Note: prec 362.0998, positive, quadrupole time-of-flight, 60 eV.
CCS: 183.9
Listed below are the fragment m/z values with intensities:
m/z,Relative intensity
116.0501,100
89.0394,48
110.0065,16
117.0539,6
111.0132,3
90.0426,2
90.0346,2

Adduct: [M+H]+
Formula: C17H19N3O2S2
Smiles: CCN(CC)S(=O)(=O)c1ccc(SCc2cccc(C#N)c2)nc1
Name: 6-{[(3-cyanophenyl)methyl]sulfanyl}-N,N-diethylpyridine-3-sulfonamide
